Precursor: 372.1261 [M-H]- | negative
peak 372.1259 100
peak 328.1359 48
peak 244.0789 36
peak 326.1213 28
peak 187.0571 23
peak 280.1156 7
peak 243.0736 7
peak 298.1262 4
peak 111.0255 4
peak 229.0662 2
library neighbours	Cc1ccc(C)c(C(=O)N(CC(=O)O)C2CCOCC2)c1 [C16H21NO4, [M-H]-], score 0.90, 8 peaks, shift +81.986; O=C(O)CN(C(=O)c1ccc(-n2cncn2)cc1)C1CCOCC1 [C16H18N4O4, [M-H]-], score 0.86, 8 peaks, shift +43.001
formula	C20H20FNO5
fragments	328.1359 C19H19FNO3-, 326.1213 C19H17FNO3-, 280.1156 C18H15FNO-, 244.0789 C14H11FNO2-, 187.0571 C12H8FO-
smiles	O=C(O)CN(C(=O)c1ccc(Oc2cccc(F)c2)cc1)C1CCOCC1
instrument	Bruker timsTOF Pro 2
collision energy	20 eV
ccs	196.3
